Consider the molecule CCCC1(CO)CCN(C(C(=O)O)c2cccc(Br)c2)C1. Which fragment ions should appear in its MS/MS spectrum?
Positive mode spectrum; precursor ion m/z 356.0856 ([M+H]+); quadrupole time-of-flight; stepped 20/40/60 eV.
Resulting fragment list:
78.047[6%]; 96.081[6%]; 126.128[9%]; 134.037[46%]; 142.123[4%]; 144.139[7%]; 168.965[12%]; 310.081[25%]; 338.075[3%]; 356.086[100%]
Collision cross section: 176.4
